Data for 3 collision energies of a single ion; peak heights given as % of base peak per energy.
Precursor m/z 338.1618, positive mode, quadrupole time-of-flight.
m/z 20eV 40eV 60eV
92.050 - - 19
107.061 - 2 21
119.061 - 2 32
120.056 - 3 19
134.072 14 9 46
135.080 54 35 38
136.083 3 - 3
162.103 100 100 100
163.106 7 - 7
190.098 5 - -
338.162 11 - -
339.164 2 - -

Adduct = [M+H]+
Fragments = 162.103 C9H12N3+; 134.072 C7H8N3+; 120.056 C6H6N3+; 119.061 C7H7N2+; 107.061 C6H7N2+; 92.050 C6H6N+
Formula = C18H19N5O2
Name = 4-(2-{5H,6H,7H,8H-pyrido[3,4-d]pyrimidin-7-yl}propanoyl)-1,2,3,4-tetrahydroquinoxalin-2-one
Smiles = CC(C(=O)N1CC(=O)Nc2ccccc21)N1CCc2cncnc2C1
